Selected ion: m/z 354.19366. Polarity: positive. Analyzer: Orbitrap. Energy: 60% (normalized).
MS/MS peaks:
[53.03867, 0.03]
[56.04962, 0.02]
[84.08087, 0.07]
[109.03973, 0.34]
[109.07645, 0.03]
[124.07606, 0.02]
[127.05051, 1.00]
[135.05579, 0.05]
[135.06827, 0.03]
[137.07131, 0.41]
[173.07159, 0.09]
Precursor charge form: [M+H]+
Predicted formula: C19H23N5O2
Q: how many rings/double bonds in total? 11
Output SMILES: CCn1nc(C)cc1C(=O)N1CCC(n2c(=O)[nH]c3ccccc32)CC1
